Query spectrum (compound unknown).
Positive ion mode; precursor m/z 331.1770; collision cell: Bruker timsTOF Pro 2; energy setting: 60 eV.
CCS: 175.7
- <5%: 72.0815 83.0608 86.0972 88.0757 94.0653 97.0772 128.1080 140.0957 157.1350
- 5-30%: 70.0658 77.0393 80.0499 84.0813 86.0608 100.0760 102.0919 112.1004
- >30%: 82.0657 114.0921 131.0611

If [M+H]+ is correct, the neutral compound is 331.1770 - 1.0073 = 330.1697 Da.
Formula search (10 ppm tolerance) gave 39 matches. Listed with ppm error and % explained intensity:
C10H22N10OS -0.5 ppm, 100%
C17H22N4O3 +1.6 ppm, 100%
C11H23N8O2P +4.7 ppm, 100%
C15H19FN8 -5.9 ppm, 100%
C13H18N10O +9.7 ppm, 100%
The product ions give C17H22N4O3 and C15H19FN8 the same support; formula: C17H22N4O3 (+1.6 ppm, RDBE 9).
Here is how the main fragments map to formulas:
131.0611 C8H7N2+, loss of C9H16N2O3
114.0921 C6H12NO+, loss of C11H11N3O2
112.1004 C6H12N2+, loss of C11H11N2O3
102.0919 C5H12NO+, loss of C12H11N3O2
100.0760 C5H10NO+, loss of C12H13N3O2
86.0608 C4H8NO+, loss of C13H15N3O2
84.0813 C5H10N+, loss of C12H13N3O3
82.0657 C5H8N+, loss of C12H15N3O3
77.0393 C6H5+, loss of C11H18N4O3; phenyl
Substructures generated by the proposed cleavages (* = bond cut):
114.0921 *CCCN(*)CCOC
102.0919 *CCN(*)CCOC
100.0760 *CCN(*)CCOC
86.0608 *CN(*)CCOC
Annotation: COCCN1CCCN(Cc2nc(-c3ccccc3)no2)CC1=O, C17H22N4O3
